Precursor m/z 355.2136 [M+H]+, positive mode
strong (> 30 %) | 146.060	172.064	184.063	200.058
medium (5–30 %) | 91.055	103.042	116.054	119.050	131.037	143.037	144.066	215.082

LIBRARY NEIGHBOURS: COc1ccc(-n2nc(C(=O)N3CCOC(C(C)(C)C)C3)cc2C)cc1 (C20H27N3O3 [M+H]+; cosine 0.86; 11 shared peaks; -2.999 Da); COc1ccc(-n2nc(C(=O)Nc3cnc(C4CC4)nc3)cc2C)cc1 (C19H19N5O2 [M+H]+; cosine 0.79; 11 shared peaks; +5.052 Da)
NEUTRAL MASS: 354.2056
CANDIDATE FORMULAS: C17H35FO2S2 (+0.2 ppm), C14H32Cl2N6 (-0.6 ppm), C20H26N4O2 (+2.1 ppm), C16H34O6S (-3.6 ppm), C17H36ClO3P (-7.7 ppm); 39 CHNOPSFCl formulas within 10 ppm
FORMULA: C20H26N4O2
SMILES: c1cc(-n2nc(C(=O)N3CCC(N4CCCC4)C3)cc2C)ccc1OC
INSTRUMENT: Bruker timsTOF Pro 2
COLLISION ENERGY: 60 eV
CCS: 180.9
